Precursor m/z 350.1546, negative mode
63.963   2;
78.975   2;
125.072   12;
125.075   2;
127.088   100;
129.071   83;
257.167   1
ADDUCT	[M-H]-
CANDIDATE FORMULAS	C15H19F2N7O (-0.1 ppm), C17H25N3O3S (+0.6 ppm), C17H22F5NO (-0.8 ppm), C18H18FN7 (+3.1 ppm); 49 CHNOPSFCl formulas within 10 ppm
FORMULA	C17H25N3O3S
FRAGMENTS	129.071 C10H9-, 127.088 C6H11N2O-, 125.072 C6H9N2O-
SMILES	CNS(=O)(=O)N1CCC(C(=O)NC2CCc3cc(C)ccc32)CC1
INSTRUMENT	Bruker timsTOF Pro 2
COLLISION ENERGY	60 eV
CCS	185.5
